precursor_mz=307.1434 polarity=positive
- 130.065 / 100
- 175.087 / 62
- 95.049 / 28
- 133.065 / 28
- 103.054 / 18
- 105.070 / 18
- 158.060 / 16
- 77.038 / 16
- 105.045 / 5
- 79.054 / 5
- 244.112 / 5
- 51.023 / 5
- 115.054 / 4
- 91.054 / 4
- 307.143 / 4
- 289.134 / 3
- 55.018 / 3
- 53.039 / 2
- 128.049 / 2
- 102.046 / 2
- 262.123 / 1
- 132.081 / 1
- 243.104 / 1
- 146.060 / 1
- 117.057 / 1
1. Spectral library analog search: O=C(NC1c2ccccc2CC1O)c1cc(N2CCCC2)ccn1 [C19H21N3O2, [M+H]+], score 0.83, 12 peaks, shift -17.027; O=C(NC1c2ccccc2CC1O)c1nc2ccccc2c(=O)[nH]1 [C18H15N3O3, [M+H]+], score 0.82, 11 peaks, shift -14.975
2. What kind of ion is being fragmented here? [M+H]+
3. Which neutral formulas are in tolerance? C16H22ClF3 (-0.3 ppm), C14H18F4N2O (+2.0 ppm), C19H18N2O2 (-2.3 ppm), C8H20F2N4O6 (+3.4 ppm), C12H23F4O2P (-3.4 ppm); 16 CHNOPSFCl formulas within 5 ppm
4. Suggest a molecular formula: C19H18N2O2
5. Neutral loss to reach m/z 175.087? C9H8O
6. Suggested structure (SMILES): O=C(Cc1c[nH]c2ccccc12)NC1c2ccccc2CC1O
7. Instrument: Orbitrap ID-X, MSn scans merged into one pseudo-MS2
8. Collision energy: merged NCE 15/20/40/60
